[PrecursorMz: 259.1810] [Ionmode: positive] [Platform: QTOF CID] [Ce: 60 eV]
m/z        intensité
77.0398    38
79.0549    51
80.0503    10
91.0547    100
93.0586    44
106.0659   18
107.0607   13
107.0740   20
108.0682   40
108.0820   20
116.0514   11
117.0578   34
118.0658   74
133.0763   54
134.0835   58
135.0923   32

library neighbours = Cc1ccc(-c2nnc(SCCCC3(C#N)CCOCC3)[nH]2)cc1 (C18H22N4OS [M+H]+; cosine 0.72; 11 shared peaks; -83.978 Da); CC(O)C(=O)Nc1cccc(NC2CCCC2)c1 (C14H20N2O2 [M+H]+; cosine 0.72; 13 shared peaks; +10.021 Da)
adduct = [M+H]+
neutral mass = 258.1732
formula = C16H22N2O
precursor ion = C16H23N2O+
groups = amide; aniline nitrogen; benzene ring
name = 3-cyclopentyl-N-(2,3-dihydro-1H-indol-5-yl)propanamide
smiles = O=C(CCC1CCCC1)Nc1ccc2c(c1)CCN2
